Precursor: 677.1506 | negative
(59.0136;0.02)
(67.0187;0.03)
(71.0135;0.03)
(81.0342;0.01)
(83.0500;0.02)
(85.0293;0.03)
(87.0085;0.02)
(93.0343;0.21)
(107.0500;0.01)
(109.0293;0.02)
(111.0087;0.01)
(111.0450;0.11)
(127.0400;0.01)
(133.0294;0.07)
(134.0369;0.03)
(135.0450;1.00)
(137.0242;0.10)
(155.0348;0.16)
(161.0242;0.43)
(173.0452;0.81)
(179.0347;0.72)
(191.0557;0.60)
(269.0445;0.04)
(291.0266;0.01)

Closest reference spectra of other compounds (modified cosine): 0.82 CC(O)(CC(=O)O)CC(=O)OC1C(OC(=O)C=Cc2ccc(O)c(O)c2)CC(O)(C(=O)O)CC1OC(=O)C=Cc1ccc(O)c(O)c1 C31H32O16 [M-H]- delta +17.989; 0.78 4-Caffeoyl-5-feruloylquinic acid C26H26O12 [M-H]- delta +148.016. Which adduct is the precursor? [M-H]-. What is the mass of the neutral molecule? 678.1585. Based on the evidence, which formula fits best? C34H30O15. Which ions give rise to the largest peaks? 179.0347 C9H7O4-, 173.0452 C7H9O5-, 135.0450 C8H7O2-. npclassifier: Shikimates and Phenylpropanoids > Phenylpropanoids (C6-C3). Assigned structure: C1(O)(C(=O)O)CC(OC(=O)C=Cc2ccc(O)c(O)c2)C(OC(=O)C=Cc2ccc(O)c(O)c2)C(OC(=O)C=Cc2ccc(O)c(O)c2)C1. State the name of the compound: 3,4,5-tricaffeoylquinic acid. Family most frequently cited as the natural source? Asteraceae. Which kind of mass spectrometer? Orbitrap ID-X. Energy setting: NCE 60%.
